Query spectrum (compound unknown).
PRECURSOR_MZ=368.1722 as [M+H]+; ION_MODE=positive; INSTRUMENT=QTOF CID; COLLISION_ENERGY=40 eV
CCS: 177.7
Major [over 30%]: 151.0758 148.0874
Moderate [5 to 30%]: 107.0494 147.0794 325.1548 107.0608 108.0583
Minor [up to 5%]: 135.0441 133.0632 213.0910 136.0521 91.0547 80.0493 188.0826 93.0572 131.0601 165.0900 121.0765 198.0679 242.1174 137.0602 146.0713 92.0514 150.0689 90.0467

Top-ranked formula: C19H21N5O3
Enter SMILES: COc1ccc(CCC(=O)Nc2cccc(-n3nnnc3C)c2)cc1OC
Proper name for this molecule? 3-(3,4-dimethoxyphenyl)-N-[3-(5-methyl-1H-1,2,3,4-tetrazol-1-yl)phenyl]propanamide
